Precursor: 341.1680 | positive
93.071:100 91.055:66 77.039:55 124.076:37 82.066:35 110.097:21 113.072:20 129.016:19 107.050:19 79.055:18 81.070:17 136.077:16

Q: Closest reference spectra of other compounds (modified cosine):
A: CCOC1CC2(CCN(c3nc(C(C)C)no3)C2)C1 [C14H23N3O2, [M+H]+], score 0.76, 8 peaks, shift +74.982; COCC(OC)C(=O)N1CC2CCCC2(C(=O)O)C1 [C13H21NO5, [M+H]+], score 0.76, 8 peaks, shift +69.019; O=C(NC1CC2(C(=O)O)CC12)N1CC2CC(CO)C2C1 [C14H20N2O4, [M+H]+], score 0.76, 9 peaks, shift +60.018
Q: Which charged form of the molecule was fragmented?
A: [M+H]+
Q: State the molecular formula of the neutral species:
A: C17H22F2N2O3
Q: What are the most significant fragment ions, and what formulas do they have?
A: 129.016 C6H3F2O+; 113.072 C5H9N2O+; 110.097 C7H12N+; 91.055 C7H7+; 82.066 C5H8N+
Q: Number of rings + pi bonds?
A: 7
Q: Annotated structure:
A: CC(COc1ccc(F)cc1F)NC(=O)N1CCC2(CCO2)CC1
Q: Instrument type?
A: Bruker timsTOF Pro 2
Q: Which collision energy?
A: 40 eV
Q: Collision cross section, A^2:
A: 180.4
